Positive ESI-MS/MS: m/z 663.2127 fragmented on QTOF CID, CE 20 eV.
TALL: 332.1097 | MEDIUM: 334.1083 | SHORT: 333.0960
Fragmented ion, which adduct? [2M+H]+. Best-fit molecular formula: C13H21N3O3S2. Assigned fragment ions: 332.1097 C13H22N3O3S2+.
